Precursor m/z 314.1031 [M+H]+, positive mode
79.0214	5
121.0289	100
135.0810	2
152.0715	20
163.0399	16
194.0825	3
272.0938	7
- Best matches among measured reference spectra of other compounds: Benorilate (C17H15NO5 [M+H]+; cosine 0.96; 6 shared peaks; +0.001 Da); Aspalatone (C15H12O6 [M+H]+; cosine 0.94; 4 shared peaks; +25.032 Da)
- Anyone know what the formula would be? C17H15NO5
- Identify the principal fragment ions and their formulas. 272.0938 C15H14NO4+; 163.0399 C9H7O3+; 152.0715 C8H10NO2+; 121.0289 C7H5O2+
- Which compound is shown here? Parcetasal
- Give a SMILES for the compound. c1cccc2c1C(=O)OC(C)(Oc1ccc(NC(C)=O)cc1)O2
- MS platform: Orbitrap ID-X
- Collision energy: NCE 15%
